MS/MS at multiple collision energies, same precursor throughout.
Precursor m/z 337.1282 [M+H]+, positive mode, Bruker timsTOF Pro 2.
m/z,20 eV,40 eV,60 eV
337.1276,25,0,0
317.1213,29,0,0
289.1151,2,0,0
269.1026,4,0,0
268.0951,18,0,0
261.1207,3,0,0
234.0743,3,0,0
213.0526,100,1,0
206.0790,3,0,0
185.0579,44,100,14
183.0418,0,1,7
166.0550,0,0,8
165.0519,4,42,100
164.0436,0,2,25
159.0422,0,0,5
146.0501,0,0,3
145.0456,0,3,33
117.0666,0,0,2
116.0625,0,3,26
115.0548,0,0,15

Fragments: 317.1213 C16H15F2N4O+; 268.0951 C14H13F3NO+; 213.0526 C11H8F3O+; 185.0579 C10H8F3+
Formula: C16H15F3N4O
Smiles: O=C(N1CC(n2ccnn2)C1)C1(c2cccc(C(F)(F)F)c2)CC1
